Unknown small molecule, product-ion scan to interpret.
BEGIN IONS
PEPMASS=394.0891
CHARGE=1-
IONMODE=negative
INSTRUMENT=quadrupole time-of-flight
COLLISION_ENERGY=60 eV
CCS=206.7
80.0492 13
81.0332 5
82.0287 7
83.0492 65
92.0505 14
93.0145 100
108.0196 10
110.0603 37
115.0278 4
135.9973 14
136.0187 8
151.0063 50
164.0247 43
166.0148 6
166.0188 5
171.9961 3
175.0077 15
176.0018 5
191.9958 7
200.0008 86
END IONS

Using [M-H]-, the arithmetic 394.0891 + 1.0073 gives 395.0964 Da for M.
There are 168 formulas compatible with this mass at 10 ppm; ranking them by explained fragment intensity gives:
C17H16ClF2N5O2 +0.8 ppm, 100%
C16H16F2N5O3P +1.3 ppm, 100%
C10H18FN9O3S2 +1.4 ppm, 100%
C11H22N7O3PS2 +0.2 ppm, 99%
C19H20Cl2FN3O -0.9 ppm, 98%
Coverage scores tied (C17H16ClF2N5O2, C16H16F2N5O3P); formula set to C17H16ClF2N5O2 (+0.8 ppm, RDBE 11).
Proposed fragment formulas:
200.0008 C10H3ClN3-, loss of C7H12F2N2O2
164.0247 C10H2N3-, loss of C7H13ClF2N2O2
110.0603 C6H8NO-, loss of C11H7ClF2N4O
83.0492 C5H7O-, loss of C12H8ClF2N5O
80.0492 C5H6N-, loss of C12H9ClF2N4O2
Explained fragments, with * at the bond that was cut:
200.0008 *c1ccn(-c2ccc(Cl)cc2C#N)n1
164.0247 *c1ccc(-n2ccc(*)n2)c(C#N)c1
These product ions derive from CC1(C(F)F)CN(C(=O)Nc2ccn(-c3ccc(Cl)cc3C#N)n2)CCO1, molecular formula C17H16ClF2N5O2.
